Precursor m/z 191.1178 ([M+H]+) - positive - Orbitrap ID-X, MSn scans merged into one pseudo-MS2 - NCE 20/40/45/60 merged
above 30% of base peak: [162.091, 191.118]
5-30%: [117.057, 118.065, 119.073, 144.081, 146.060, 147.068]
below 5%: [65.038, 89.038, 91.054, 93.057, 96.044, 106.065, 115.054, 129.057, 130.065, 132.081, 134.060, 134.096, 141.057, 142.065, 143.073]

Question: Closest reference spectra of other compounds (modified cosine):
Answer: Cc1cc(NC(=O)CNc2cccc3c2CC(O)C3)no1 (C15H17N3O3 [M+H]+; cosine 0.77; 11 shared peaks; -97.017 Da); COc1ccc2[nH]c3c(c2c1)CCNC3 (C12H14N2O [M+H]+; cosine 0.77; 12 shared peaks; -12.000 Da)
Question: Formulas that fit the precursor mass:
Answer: C11H14N2O (-0.5 ppm)
Question: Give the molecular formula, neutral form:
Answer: C11H14N2O
Question: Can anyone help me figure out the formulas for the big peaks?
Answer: 162.091 C10H12NO+, 146.060 C9H8NO+, 144.081 C10H10N+
Question: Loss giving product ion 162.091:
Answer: CH3N
Question: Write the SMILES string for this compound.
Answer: c1cnc2c(c1)COC21CCNCC1
